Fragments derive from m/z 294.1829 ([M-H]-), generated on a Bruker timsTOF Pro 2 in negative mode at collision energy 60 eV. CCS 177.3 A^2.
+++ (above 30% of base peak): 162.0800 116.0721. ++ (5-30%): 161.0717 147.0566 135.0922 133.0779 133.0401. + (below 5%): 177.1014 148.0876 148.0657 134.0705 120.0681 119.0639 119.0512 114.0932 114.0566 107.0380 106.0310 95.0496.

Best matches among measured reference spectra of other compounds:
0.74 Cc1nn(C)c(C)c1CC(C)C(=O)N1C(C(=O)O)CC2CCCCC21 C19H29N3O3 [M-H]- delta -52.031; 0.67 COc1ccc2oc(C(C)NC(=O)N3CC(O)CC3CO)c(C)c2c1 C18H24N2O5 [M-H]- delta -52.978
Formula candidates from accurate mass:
C12H26FN3O4 (-1.9 ppm), C15H25N3O3 (+2.0 ppm), C13H27F2N3S (+2.7 ppm), C8H22FN9O2 (+7.2 ppm), C15H25F4N (-7.2 ppm); 13 CHNOPSFCl formulas within 10 ppm
Which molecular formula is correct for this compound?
C15H25N3O3
Rings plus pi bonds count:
5
Best-matching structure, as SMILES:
Cn1nc(CC)c(CC(=O)N(CCC)CC(=O)O)c1CC
